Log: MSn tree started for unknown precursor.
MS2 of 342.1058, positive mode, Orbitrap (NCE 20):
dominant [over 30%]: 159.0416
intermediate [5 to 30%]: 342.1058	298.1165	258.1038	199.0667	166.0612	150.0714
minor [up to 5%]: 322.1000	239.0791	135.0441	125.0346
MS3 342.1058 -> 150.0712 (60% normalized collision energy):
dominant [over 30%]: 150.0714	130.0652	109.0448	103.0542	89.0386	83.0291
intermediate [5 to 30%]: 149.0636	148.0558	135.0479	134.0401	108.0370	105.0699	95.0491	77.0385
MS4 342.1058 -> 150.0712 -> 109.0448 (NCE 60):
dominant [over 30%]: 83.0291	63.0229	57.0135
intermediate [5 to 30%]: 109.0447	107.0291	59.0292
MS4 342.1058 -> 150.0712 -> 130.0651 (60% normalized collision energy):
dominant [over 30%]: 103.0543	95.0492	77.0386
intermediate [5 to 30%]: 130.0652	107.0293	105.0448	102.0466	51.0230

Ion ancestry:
C15H15F3N3O3+ -(C6H6F2N2O3)-> C9H9FN+ -(C2H3N)-> C7H6F+
C15H15F3N3O3+ -(C6H6F2N2O3)-> C9H9FN+ -(FH)-> C9H8N+
- Adduct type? [M+H]+
- From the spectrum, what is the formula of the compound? C15H14F3N3O3
- Annotated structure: FC(F)(F)c1ccccc1CN(C)C(=O)Cn1cc(C(=O)O)cn1
